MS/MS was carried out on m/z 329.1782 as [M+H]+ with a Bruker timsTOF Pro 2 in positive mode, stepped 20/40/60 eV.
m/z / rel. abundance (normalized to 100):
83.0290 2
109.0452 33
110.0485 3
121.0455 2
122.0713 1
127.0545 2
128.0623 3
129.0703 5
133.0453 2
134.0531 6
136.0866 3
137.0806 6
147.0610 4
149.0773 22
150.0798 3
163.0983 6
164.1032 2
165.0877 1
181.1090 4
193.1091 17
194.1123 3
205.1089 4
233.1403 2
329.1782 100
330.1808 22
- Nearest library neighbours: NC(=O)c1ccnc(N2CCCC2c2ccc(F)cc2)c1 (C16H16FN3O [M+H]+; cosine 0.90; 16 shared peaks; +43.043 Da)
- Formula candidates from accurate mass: C16H26FN2O2P (-2.0 ppm), C18H21FN4O (+3.0 ppm), C17H25FO5 (+7.1 ppm), C15H25FN4OS (-7.3 ppm); 38 CHNOPSFCl formulas within 10 ppm
- Assigned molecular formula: C18H21FN4O
- Write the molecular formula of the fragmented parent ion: C18H22FN4O+
- SMILES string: Fc1cccc(C2CCCN2c2cc(N3CCOCC3)ncn2)c1
